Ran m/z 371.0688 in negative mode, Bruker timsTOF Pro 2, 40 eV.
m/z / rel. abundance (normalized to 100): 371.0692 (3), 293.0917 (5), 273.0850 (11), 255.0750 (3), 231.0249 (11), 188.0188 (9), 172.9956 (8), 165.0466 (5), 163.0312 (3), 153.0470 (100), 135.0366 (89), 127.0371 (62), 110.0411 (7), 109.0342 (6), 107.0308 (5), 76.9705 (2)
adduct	[M-H]-
formula	C16H15F3N2O3S
smiles	c1cc(F)cc(CCNC(=O)c2cc(F)ccc2NS(C)(=O)=O)c1F
